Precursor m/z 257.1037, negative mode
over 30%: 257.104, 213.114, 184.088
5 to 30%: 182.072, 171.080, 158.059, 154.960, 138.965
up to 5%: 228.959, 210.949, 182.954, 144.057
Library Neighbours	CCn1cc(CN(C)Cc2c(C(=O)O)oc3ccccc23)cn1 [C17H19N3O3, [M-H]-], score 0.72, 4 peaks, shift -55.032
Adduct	[M-H]-
Candidate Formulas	C8H15ClN8 (+0.6 ppm), C8H14F4N4O (+2.3 ppm), C13H14N4O2 (-2.7 ppm); 8 CHNOPSFCl formulas within 5 ppm
Formula	C13H14N4O2
Fragments	213.114 C12H13N4-; 184.088 C11H10N3-; 158.059 C8H6N4-
Groups	carboxylic acid; pyridine; piperidine
Smiles	O=C(O)C1CCN(c2ccc3nccnc3n2)CC1
Instrument	Orbitrap ID-X, MSn scans merged into one pseudo-MS2
Collision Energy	stepped or merged NCE 20/30/40/60
